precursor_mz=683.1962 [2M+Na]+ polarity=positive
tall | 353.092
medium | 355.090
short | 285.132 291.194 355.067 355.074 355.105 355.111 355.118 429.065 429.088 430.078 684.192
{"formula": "C17H18N2O3S", "instrument": "Bruker timsTOF Pro 2", "collision_energy": "20 eV", "ccs": "242.4"}
